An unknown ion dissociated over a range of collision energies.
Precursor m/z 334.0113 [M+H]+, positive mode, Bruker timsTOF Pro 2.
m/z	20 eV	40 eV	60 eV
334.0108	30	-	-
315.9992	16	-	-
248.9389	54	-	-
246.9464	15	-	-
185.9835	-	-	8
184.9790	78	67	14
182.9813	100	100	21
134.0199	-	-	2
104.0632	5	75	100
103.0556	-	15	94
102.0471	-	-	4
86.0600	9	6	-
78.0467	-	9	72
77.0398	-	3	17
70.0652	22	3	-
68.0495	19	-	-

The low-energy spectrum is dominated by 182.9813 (C8H8Br+), the high-energy spectrum by 104.0632 (C8H8+).
FRAGMENTS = 315.9992 C12H15BrNO2S+; 182.9813 C8H8Br+; 104.0632 C8H8+; 103.0556 C8H7+; 77.0398 C6H5+; 70.0652 C4H8N+; 68.0495 C4H6N+
FORMULA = C12H16BrNO3S
SMILES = OC1CCN(S(=O)(=O)c2c(C)cc(Br)cc2C)C1
